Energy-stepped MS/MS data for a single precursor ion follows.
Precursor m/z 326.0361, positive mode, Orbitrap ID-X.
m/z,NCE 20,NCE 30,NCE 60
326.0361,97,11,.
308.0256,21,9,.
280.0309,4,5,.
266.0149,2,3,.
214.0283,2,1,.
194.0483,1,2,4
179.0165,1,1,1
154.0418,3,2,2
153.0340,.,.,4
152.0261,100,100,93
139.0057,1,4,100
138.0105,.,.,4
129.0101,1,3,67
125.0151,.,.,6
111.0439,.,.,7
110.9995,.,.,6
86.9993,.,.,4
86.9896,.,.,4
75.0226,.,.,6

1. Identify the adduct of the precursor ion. [M+H]+
2. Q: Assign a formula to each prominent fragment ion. 308.0256 C13H11ClN3O2S+, 152.0261 C8H7ClN+
3. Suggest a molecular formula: C13H12ClN3O3S
4. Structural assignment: CC(=NNC1=NC(=O)C(CC(=O)O)S1)c1ccc(Cl)cc1
